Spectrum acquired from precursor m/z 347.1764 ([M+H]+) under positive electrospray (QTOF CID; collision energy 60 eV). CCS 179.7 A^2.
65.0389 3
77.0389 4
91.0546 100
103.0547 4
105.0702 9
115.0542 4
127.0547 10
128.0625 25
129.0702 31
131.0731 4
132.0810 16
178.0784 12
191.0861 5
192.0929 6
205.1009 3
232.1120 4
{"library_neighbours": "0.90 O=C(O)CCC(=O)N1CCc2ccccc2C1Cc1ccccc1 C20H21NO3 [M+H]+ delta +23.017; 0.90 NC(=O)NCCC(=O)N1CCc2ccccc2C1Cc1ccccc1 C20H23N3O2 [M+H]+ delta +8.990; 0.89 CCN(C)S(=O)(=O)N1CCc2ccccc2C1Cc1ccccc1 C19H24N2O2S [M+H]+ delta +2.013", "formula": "C22H22N2O2", "fragments": "178.0784 C14H10+, 132.0810 C9H10N+, 129.0702 C10H9+, 128.0625 C10H8+, 91.0546 C7H7+", "rdbe": "13", "smiles": "C#CCNC(=O)CC(=O)N1CCc2ccccc2C1Cc1ccccc1", "name": "3-(1-benzyl-1,2,3,4-tetrahydroisoquinolin-2-yl)-3-oxo-N-(prop-2-yn-1-yl)propanamide"}
